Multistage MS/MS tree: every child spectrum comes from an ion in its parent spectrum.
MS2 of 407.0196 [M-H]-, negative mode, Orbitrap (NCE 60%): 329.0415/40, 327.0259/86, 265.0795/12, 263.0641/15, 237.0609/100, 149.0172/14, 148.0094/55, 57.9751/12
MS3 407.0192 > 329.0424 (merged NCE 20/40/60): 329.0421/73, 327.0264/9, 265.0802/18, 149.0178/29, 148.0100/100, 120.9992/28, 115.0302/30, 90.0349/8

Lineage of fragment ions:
C17H15N2O4S3- -(CH2O2S)-> C16H13N2O2S2-
{"formula": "C17H16N2O4S3", "smiles": "CS(=O)(=O)c1nc2ccc(NS(=O)(=O)c3ccc4c(c3)CCC4)cc2s1"}
